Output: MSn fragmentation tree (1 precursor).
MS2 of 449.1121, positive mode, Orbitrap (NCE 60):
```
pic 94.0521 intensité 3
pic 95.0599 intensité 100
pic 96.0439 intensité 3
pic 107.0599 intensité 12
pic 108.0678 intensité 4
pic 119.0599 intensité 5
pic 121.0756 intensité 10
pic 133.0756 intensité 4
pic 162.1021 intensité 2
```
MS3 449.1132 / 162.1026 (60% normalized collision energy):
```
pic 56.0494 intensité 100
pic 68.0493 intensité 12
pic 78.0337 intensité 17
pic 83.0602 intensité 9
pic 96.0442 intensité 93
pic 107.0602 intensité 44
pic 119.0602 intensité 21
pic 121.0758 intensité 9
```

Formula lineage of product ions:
C20H25N4O2S3+, minus C11H13NO2S3 gives C9H12N3+
ADDUCT	[M+H]+
FORMULA	C20H24N4O2S3
NAME	1-{[4-(4-TERT-BUTYL-1,3-THIAZOL-2-YL)THIOPHEN-2-YL]SULFONYL}-4-(PYRIDIN-2-YL)PIPERAZINE
SMILES	C1CN(S(=O)(=O)c2cc(-c3nc(C(C)(C)C)cs3)cs2)CCN1c1ccccn1
